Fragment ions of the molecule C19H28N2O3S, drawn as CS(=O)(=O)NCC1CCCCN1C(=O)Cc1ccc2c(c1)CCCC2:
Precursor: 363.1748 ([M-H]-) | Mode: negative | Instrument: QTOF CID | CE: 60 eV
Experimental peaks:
**Big peaks** 78.9862; 91.9817; 191.0857
**Mid-size peaks** 63.9629; 64.9707; 93.9974
**Small peaks** 189.0671
